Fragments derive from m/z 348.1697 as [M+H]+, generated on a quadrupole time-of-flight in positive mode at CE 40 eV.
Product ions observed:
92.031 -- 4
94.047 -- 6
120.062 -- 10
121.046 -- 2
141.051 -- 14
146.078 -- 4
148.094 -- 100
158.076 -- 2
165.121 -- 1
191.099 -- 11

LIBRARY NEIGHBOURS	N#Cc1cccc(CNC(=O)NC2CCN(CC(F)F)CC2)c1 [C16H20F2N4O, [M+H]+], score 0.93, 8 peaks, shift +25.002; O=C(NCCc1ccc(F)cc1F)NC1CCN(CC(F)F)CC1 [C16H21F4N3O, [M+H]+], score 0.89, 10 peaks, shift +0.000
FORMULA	C16H21F4N3O
PRECURSOR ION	C16H22F4N3O+
FRAGMENTS	191.099 C8H13F2N2O+; 148.094 C7H12F2N+; 146.078 C7H10F2N+; 141.051 C8H7F2+; 120.062 C5H8F2N+; 94.047 C3H6F2N+; 92.031 C3H4F2N+
SMILES	C1CC(NC(=O)NCCc2c(F)cccc2F)CCN1CC(F)F
